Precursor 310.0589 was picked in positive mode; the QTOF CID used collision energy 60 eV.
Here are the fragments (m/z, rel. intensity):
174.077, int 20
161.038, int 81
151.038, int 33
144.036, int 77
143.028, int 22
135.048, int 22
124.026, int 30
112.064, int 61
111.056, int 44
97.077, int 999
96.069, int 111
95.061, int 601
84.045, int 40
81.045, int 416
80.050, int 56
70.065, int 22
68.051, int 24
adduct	[M+H]+
formula	C9H10F3N5O2S
smiles	c1(NS(=O)(=O)c2c(C)cnn2C)c[nH]nc1C(F)(F)F
